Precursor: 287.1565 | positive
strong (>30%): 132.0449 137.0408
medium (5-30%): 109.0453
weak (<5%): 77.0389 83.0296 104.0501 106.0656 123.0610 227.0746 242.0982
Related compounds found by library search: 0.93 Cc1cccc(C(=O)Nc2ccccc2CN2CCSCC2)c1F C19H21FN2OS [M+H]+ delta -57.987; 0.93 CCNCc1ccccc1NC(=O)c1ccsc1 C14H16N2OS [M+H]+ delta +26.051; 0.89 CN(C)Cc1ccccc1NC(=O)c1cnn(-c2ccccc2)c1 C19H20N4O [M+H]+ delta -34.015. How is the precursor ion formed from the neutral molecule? [M+H]+. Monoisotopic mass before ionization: 286.1481. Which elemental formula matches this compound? C17H19FN2O. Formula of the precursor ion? C17H20FN2O+. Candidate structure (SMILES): CCNCc1ccccc1NC(=O)c1ccc(F)c(C)c1. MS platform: Bruker timsTOF Pro 2. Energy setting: 40 eV. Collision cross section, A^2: 170.8.
